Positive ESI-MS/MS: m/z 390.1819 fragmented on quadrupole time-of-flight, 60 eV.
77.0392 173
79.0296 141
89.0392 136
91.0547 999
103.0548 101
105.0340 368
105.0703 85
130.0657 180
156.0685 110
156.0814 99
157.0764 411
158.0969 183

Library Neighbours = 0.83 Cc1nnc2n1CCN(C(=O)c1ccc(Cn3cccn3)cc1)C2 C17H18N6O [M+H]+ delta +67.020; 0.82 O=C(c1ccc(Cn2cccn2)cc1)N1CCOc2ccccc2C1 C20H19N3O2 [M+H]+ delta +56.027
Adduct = [M+H]+
Neutral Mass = 389.1739
Formula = C23H23N3O3
Rdbe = 14
Smiles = O=C(c1ccc(Cn2cccn2)cc1)N1CCC(C(=O)O)(c2ccccc2)CC1
